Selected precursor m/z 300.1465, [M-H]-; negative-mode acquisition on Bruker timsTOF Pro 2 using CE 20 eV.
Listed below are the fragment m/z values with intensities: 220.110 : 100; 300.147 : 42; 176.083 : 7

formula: C15H19N5O2
smiles: CC1Cc2c(C(=O)N3CCn4cncc4C3)n[nH]c2C(C)O1
